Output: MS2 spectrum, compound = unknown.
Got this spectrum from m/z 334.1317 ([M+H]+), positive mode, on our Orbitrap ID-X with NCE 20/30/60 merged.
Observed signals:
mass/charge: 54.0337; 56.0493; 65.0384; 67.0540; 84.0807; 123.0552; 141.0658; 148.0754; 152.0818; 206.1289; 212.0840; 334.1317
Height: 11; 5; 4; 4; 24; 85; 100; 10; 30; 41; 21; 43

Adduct [M+H]+ -> M = 334.1317 - 1.0073 = 333.1244 Da
Of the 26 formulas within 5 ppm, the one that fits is C17H20ClN3O2 (+0.1 ppm, RDBE 9).
Fragment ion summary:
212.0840 C11H15ClNO+, loss of C6H6N2O
206.1289 C11H16N3O+, loss of C6H5ClO
152.0818 C7H10N3O+, loss of C10H11ClO
148.0754 C9H10NO+, loss of C8H11ClN2O
123.0552 C6H7N2O+, loss of C11H14ClNO
84.0807 C5H10N+, loss of C12H11ClN2O2; tetrahydropyridinium (piperidine type)
67.0540 C5H7+, loss of C12H14ClN3O2
56.0493 C3H6N+, loss of C14H15ClN2O2
54.0337 C3H4N+, loss of C14H17ClN2O2
Cleavage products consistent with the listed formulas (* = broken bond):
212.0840 *N1CCC(Oc2ccccc2Cl)CC1
206.1289 *C1CCN(C(=O)c2n[nH]c(C)c2C)CC1
123.0552 *C(=O)c1n[nH]c(C)c1C
84.0807 *C1CCN(*)CC1
The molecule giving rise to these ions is C1(Oc2ccccc2Cl)CCN(C(=O)c2n[nH]c(C)c2C)CC1 (C17H20ClN3O2).
